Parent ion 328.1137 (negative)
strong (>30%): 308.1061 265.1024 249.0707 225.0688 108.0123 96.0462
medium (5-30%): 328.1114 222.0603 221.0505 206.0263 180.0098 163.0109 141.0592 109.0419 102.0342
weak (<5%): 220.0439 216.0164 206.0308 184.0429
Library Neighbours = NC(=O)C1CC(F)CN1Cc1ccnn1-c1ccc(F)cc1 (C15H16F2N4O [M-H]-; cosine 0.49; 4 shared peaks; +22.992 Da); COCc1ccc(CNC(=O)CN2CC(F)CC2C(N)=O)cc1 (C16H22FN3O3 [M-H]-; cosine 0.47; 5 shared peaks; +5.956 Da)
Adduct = [M-H]-
Candidate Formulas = C14H20FN3O3S (+0.1 ppm), C11H25Cl2N5S (+0.6 ppm), C16H21ClFNO3 (+4.8 ppm), C14H17F2N3O4 (+6.9 ppm), C11H22Cl2FN5O (+7.4 ppm); 51 CHNOPSFCl formulas within 10 ppm
Formula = C14H20FN3O3S
Precursor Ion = C14H19FN3O3S-
Rdbe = 6
Smiles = CN(C)S(=O)(=O)c1cccc(CN2CC(F)CC2C(N)=O)c1
Instrument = Bruker timsTOF Pro 2
Collision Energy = 20/40/60 eV combined
Ccs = 170.7
